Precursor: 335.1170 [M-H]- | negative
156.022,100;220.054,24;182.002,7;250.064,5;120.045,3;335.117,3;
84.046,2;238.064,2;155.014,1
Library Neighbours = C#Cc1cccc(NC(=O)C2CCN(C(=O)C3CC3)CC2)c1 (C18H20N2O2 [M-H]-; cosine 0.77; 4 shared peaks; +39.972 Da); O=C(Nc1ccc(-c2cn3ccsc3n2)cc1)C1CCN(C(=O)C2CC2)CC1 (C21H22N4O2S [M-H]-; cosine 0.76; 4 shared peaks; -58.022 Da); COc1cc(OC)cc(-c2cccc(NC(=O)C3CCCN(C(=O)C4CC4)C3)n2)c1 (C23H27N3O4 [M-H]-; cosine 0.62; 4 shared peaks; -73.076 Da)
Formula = C17H21ClN2O3
Fragments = 220.054 C12H11ClNO-, 182.002 C8H5ClNO2-, 156.022 C7H7ClNO-
Smiles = Cc1cc(Cl)cc(NC(=O)C2CCCN(C(=O)C3CC3)C2)c1O
Name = N-(5-chloro-2-hydroxy-3-methylphenyl)-1-cyclopropanecarbonylpiperidine-3-carboxamide
Instrument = Bruker timsTOF Pro 2
Collision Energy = 40 eV
Ccs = 183.9
